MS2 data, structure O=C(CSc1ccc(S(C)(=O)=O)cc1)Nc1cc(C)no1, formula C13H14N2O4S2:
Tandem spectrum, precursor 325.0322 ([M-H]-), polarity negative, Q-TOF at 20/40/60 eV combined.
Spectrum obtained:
251.0495 : 1.00
186.9893 : 0.74
325.0324 : 0.60
123.9991 : 0.40
108.0043 : 0.30
170.0284 : 0.24
122.0196 : 0.21
171.9660 : 0.15
201.0059 : 0.13
226.9842 : 0.11
155.0049 : 0.10
Ion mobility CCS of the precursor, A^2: 171.3
